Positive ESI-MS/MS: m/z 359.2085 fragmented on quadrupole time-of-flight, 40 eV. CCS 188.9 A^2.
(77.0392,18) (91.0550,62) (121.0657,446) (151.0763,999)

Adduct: [M+H]+
Neutral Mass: 358.2005
Formula: C19H26N4O3
Rdbe: 9
Groups: lactam, methoxy, secondary amine, benzene ring, imidazole
Smiles: COc1ccc(CNCC2CC(=O)N(C)C2c2nccn2C)c(OC)c1
